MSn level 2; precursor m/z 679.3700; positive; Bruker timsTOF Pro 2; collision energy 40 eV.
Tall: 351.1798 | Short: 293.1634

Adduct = [2M+Na]+
Neutral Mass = 328.1899
Formula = C18H24N4O2
Smiles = Cc1ccc(C(=O)NC2CCCCC2n2cc(CO)nn2)c(C)c1
